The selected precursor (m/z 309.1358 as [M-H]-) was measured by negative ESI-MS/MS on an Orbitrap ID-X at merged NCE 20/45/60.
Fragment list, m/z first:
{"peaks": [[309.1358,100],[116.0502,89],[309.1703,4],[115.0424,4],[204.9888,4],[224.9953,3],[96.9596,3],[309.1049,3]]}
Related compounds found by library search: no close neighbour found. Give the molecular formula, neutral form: C17H18N4O2. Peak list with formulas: 116.0502 C8H6N-, 115.0424 C8H5N-. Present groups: amide; benzene ring; indole; pyrazole. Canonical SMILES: O=C(Nc1cnn(CC2CCCO2)c1)c1ccc2[nH]ccc2c1. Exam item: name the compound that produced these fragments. N-{1-[(oxolan-2-yl)methyl]-1H-pyrazol-4-yl}-1H-indole-5-carboxamide.
